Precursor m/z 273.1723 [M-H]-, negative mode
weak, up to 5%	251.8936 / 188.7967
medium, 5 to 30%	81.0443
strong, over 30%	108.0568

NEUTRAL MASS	274.1794
CANDIDATE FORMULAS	C15H22N4O (+0.8 ppm), C15H30S2 (+2.5 ppm), C14H26O5 (+5.7 ppm), C14H27ClN2O (-5.9 ppm); 8 CHNOPSFCl formulas within 10 ppm
FORMULA	C15H22N4O
FRAGMENTS	108.0568 C5H6N3-; 81.0443 C4H5N2-
SMILES	N(C(=O)Nc1cnc(C)nc1)C1CCCC(C2CC2)C1
INSTRUMENT	Bruker timsTOF Pro 2
COLLISION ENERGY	40 eV
CCS	186.1
